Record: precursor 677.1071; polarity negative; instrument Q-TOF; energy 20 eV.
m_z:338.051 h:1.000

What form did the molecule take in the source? [2M-H]-
Empirical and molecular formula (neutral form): C15H14FNO5S
Elemental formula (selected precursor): C30H27F2N2O10S2-
